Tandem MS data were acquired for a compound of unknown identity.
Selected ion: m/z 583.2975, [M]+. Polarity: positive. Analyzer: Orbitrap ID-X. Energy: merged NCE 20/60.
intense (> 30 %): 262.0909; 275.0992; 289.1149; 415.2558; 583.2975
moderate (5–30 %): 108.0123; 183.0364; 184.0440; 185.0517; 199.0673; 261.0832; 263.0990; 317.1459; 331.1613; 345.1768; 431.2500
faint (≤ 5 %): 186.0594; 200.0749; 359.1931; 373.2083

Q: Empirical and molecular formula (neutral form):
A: C37H44O4P+
Q: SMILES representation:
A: C(CCCCCCCCCOC(=O)c1ccc(O)c(OC)c1)C[P+](c1ccccc1)(c1ccccc1)c1ccccc1
